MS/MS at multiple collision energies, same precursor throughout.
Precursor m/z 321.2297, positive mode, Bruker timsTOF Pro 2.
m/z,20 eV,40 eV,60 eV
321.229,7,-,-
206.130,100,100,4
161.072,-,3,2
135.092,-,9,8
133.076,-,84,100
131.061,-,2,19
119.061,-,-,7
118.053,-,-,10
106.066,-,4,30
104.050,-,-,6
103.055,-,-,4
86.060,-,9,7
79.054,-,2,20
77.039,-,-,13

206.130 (C11H16N3O+) rules the low-energy spectrum, and 133.076 (C8H9N2+) rules the high-energy one.
Which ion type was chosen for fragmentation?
[M+H]+
From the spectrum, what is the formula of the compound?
C17H28N4O2
Resolved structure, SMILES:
CC(C)CCC(=O)NC1CCCc2cn(CC(=O)N(C)C)nc21
